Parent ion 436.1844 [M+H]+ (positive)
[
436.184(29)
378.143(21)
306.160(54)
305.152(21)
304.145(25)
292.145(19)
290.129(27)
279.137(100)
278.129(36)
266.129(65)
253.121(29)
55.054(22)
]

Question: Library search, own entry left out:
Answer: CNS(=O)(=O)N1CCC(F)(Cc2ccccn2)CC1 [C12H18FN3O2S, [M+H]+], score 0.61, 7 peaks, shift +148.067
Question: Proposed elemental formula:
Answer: C22H24F3N3O3
Question: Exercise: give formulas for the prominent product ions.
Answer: 306.160 C19H20N3O+, 304.145 C19H18N3O+, 290.129 C18H16N3O+, 278.129 C17H16N3O+, 266.129 C16H16N3O+
Question: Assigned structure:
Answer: Cc1cc(-c2ccc3nc(C4CCOCC4)n(CCOC(F)(F)F)c3c2)cn(C)c1=O
Question: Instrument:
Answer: Orbitrap ID-X
Question: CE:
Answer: NCE 60
